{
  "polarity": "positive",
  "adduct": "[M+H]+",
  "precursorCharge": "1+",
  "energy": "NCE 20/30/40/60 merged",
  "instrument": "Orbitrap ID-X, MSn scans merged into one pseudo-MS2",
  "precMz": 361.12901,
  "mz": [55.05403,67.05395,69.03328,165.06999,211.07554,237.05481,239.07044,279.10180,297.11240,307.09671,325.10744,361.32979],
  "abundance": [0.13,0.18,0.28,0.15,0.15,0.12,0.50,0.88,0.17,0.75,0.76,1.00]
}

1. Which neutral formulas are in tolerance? C10H14F2N10O3 (-0.3 ppm), C19H20O7 (+2.3 ppm), C17H25FO3S2 (-3.3 ppm); 51 CHNOPSFCl formulas within 5 ppm
2. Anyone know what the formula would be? C19H20O7
3. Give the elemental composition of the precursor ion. C19H21O7+
4. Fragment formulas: 325.10744 C19H17O5+, 307.09671 C19H15O4+, 279.10180 C18H15O3+, 239.07044 C15H11O3+, 69.03328 C4H5O+
5. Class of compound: Benzenoids / Tetralins
6. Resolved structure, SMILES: CC1CC(=O)C2C(O)(C1)CC(O)C13OC21C(=O)c1cccc(O)c1C3O
